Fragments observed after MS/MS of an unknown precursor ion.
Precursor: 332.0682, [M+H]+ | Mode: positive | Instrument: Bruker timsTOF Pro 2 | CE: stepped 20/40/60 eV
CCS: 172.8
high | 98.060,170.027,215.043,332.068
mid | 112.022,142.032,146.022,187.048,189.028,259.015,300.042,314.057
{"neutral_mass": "331.0602", "precursor_ion": "C13H13F3N3O2S+", "fragments": "314.057 C13H11F3N3OS+, 300.042 C12H9F3N3OS+, 189.028 C7H4F3N2O+, 170.027 C7H8NO2S+, 146.022 C6H3F3N+, 142.032 C6H8NOS+, 112.022 C5H6NS+", "neutral_losses": "H2O (water) to 314.057; CH4O (methanol) to 300.042", "formula": "C13H12F3N3O2S", "rdbe": "8", "groups": "amide, methoxy, pyridine, thiazole, trifluoromethyl", "smiles": "FC(F)(F)c1ccnc(NC(=O)c2sc(COC)nc2C)c1"}
